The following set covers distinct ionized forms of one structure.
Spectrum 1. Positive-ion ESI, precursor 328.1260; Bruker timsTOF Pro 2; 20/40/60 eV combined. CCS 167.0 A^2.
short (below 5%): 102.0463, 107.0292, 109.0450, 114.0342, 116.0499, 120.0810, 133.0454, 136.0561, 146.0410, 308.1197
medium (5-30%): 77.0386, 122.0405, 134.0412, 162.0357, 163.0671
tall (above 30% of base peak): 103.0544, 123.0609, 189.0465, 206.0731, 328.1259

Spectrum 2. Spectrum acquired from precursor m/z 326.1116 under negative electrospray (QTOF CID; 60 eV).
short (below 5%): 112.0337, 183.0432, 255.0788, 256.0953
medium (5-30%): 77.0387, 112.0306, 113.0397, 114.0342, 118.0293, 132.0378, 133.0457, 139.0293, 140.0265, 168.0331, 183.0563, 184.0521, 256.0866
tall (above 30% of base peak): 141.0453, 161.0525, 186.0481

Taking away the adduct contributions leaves 327.1187 from 328.1260 as [M+H]+, 327.1189 from 326.1116 as [M-H]-.
Which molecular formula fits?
C18H15F2N3O
Product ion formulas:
from the [M-H]- precursor, 256.0866 C17H10N3-; 183.0563 C11H7N2O-; 161.0525 C9H6FN2-; 141.0453 C9H5N2-; 114.0342 C8H4N-
Structure, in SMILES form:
O=C(NC(CF)c1ccccc1)c1c[nH]nc1-c1ccccc1F
So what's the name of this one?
N-(2-fluoro-1-phenylethyl)-3-(2-fluorophenyl)-1H-pyrazole-4-carboxamide
